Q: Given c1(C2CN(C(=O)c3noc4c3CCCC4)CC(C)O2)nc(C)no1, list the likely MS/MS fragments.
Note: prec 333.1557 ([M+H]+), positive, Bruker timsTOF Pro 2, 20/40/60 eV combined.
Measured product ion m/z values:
77.040 (8) | 79.055 (6) | 94.066 (8) C6H8N+ | 98.061 (7) C5H8NO+ | 122.061 (20) C7H8NO+ | 124.076 (17) C7H10NO+ | 127.051 (18) C5H7N2O2+ | 150.056 (40) C8H8NO2+ | 162.092 (15) | 179.118 (6) C10H15N2O+ |
207.114 (53) C11H15N2O2+ | 210.088 (11) C9H12N3O3+ | 221.129 (9) C12H17N2O2+ | 249.124 (51) C13H17N2O3+ | 275.115 (27) C13H15N4O3+ | 333.156 (100) C16H21N4O4+
Ion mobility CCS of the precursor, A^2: 175.1
